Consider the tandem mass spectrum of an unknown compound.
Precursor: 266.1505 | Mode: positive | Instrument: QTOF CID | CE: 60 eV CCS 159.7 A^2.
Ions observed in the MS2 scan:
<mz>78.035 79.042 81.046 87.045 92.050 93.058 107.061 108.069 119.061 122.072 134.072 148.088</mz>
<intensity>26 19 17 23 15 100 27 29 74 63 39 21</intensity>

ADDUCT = [M+H]+
FORMULA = C13H19N3O3
SMILES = CN(C)c1ncccc1N(C)C(=O)C1COCCO1
